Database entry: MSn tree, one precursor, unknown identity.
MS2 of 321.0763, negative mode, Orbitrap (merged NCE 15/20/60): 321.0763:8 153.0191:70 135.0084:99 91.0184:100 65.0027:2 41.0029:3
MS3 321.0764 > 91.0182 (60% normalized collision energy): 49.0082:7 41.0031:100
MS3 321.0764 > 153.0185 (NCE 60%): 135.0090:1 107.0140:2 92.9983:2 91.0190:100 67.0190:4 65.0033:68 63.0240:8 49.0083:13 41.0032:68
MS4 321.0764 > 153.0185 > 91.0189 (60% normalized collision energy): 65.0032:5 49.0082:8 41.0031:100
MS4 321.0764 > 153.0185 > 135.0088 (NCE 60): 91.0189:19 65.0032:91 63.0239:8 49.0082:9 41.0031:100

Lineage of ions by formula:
C19H13O5- -(C13H10O4)-> C6H3O-
C19H13O5- -(C12H8O)-> C7H5O4- -(CH2O3)-> C6H3O-
C19H13O5- -(C12H8O)-> C7H5O4- -(H2O)-> C7H3O3-
What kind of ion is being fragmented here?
[M-H]-
Based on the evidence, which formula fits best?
C19H14O5
Top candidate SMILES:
O=C(COC(=O)c1ccc(O)cc1O)c1ccc2ccccc2c1
